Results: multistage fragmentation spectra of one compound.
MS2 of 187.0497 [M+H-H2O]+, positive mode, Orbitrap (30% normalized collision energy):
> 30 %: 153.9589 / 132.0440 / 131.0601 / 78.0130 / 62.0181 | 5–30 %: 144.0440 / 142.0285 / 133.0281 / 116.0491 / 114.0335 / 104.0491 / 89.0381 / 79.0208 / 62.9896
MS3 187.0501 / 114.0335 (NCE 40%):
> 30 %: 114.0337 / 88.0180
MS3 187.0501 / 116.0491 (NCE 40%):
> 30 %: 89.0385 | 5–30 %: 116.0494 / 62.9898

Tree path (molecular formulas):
C10H7N2O2+, minus C2H3NO2 gives C8H4N+
C10H7N2O2+, minus C2HNO2 gives C8H6N+
- Formula: C10H8N2O3
- Output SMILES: O=C(O)C1=NNC(=O)C1c1ccccc1
- Molecule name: 5-oxo-4-phenyl-4,5-dihydro-1H-pyrazole-3-carboxylic acid
